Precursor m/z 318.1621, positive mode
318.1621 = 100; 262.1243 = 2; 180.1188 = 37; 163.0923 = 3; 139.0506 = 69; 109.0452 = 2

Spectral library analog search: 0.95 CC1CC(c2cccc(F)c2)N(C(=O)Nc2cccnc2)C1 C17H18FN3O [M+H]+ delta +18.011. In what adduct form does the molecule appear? [M+H]+. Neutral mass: 317.1540. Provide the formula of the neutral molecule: C17H20FN3O2. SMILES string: Cc1noc(CCC(=O)N2CCCC2Cc2cccc(F)c2)n1. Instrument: Bruker timsTOF Pro 2. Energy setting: 20 eV. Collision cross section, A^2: 171.0.
